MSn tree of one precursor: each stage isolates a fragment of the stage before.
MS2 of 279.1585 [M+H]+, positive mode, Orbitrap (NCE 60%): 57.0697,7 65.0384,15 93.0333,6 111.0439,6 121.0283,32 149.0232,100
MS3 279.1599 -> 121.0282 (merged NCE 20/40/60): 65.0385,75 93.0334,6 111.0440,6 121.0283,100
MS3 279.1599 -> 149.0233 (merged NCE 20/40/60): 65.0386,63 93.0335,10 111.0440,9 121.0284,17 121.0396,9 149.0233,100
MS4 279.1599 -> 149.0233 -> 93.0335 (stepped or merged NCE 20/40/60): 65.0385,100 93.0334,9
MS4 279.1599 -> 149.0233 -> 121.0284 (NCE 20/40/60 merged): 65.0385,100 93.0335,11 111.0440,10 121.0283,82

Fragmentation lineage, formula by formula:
C16H23O4+ -(C9H18O2)-> C7H5O2+
C16H23O4+ -(C8H18O)-> C8H5O3+ -(C2O2)-> C6H5O+
C16H23O4+ -(C8H18O)-> C8H5O3+ -(CO)-> C7H5O2+
1. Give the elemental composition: C16H22O4
2. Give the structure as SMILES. CCCCOC(=O)c1ccccc1C(=O)OCCCC
3. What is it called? dibutyl phthalate
